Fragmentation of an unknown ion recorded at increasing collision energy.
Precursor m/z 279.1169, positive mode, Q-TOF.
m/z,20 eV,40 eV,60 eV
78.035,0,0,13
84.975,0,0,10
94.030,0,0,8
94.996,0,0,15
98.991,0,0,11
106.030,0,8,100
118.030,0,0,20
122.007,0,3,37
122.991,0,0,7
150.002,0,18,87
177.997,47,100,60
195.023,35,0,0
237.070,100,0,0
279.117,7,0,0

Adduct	[M+H]+
Fragments	237.070 C11H13N2O2S+; 195.023 C8H7N2O2S+; 177.997 C8H4NO2S+; 150.002 C7H4NOS+; 122.007 C6H4NS+
Formula	C14H18N2O2S
Smiles	CC(C)N(C(=O)c1csc(-c2ccoc2)n1)C(C)C
